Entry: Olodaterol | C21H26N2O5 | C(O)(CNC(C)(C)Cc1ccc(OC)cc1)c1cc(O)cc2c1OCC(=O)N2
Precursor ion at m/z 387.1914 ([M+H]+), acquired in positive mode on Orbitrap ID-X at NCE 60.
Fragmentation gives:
mass | norm. int. % | assignment
--- | --- | ---
55.0540 | 6 | C4H7+
91.0538 | 5 | C7H7+
106.0647 | 3 | C7H8N+
109.0644 | 5 | C7H9O+
121.0644 | 100 | C8H9O+
134.0596 | 22 | C8H8NO+
135.0801 | 8 | 
162.0546 | 34 | C9H8NO2+
163.1114 | 5 | C11H15O+
164.0338 | 2 | C8H6NO3+
190.0495 | 9 | C10H8NO3+
